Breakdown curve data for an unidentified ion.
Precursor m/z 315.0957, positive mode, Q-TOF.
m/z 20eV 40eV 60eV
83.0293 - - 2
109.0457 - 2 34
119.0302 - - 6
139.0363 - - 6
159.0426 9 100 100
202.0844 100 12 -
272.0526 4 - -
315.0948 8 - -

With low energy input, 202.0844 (C10H11F3N+) is the prominent product ion; with high energy input, 159.0426 (C8H6F3+) is.
Adduct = [M+H]+
Formula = C14H13F3N2O3
Smiles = N(C)(Cc1cccc(C(F)(F)F)c1)Cc1nc(C(=O)O)co1
